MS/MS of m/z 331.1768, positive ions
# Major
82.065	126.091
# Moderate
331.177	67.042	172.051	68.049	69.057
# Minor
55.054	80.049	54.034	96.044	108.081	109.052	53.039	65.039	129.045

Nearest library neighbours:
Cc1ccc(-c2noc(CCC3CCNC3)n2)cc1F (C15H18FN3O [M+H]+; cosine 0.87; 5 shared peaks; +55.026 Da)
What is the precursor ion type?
[M+H]+
Which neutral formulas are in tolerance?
C17H22N4O3 (+1.0 ppm), C13H27FO8 (+1.6 ppm), C15H27N2O4P (-4.0 ppm), C16H27ClN2O3 (-4.5 ppm); 20 CHNOPSFCl formulas within 5 ppm
Identify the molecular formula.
C17H22N4O3
Rings/DBs:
9
Structure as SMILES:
Cc1noc(COc2ccc(NC(=O)CCC3CCNC3)cc2)n1
Instrument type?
Orbitrap ID-X, MSn scans merged into one pseudo-MS2
CE:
NCE 20/30/40/60 merged
